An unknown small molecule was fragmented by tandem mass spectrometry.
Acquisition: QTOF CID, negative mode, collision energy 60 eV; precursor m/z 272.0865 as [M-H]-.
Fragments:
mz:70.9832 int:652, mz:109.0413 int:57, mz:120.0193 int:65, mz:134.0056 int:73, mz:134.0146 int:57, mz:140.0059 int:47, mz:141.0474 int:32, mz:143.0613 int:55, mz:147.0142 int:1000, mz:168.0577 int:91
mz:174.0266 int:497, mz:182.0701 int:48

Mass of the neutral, [M-H]- basis: 272.0865 + 1.0073 = 273.0938 Da
Elemental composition C14H15N3OS (+0.7 ppm, RDBE 9), picked from 27 formulas within 10 ppm.
Taking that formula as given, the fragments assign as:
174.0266 C9H6N2S-, loss of C5H8NO
140.0059 C5H4N2OS-, loss of C9H10N
Proposed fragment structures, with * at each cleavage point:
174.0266 *Nc1cnc(-c2ccccc2)s1
Annotation: O=C(Nc1cnc(-c2ccccc2)s1)C1CCCN1, C14H15N3OS
